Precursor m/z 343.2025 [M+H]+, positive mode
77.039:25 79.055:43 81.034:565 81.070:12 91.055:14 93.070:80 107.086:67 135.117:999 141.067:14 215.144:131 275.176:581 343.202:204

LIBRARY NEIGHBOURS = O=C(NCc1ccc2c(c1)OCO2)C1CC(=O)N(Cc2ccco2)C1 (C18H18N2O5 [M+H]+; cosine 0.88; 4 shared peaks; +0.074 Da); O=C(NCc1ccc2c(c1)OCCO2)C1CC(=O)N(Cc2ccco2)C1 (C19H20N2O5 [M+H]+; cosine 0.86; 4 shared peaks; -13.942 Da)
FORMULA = C20H26N2O3
FRAGMENTS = 275.176 C16H23N2O2+, 135.117 C10H15+, 107.086 C8H11+, 93.070 C7H9+, 81.034 C5H5O+
GROUPS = amide; lactam; furan
SMILES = C12CC3CC(C1)CC(NC(=O)C1CC(=O)N(Cc4ccco4)C1)(C3)C2
NAME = N-(adamantan-1-yl)-1-[(furan-2-yl)methyl]-5-oxopyrrolidine-3-carboxamide
INSTRUMENT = Bruker timsTOF Pro 2
COLLISION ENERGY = stepped 20/40/60 eV
CCS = 187.9
